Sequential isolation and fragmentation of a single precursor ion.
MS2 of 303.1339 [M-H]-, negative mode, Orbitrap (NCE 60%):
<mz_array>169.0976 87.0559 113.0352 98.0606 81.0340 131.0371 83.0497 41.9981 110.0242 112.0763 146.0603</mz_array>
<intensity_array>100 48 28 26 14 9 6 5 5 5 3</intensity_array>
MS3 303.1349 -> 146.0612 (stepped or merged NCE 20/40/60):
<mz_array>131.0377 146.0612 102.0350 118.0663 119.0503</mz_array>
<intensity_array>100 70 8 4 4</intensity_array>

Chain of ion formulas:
C16H19N2O4- -(C7H11NO3)-> C9H8NO-
formula	C16H20N2O4
smiles	CN(Cc1ccc(C(=O)O)cc1)C(=O)CN1CCCCC1=O
